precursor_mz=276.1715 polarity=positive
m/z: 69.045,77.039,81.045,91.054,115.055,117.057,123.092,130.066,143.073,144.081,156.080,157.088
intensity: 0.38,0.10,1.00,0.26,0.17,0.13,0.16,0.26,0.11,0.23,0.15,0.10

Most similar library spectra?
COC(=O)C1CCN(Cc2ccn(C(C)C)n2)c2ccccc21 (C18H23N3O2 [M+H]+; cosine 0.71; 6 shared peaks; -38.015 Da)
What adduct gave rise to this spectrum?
[M+H]+
Formula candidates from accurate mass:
C13H26NO3P (-2.9 ppm), C15H21N3O2 (+3.1 ppm), C10H22ClN7 (+6.2 ppm), C12H25N3O2S (-9.2 ppm); 9 CHNOPSFCl formulas within 10 ppm
Formula:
C15H21N3O2
Any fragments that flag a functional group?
91.054 = benzyl/tropylium; 77.039 = phenyl
Annotated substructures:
alcohol, aniline nitrogen, benzene ring, pyrazole
Candidate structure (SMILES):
N(c1cc(CO)cc(CO)c1)C(C)CCn1cccn1
Instrument:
Bruker timsTOF Pro 2
CE:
60 eV
Collision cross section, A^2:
167.8
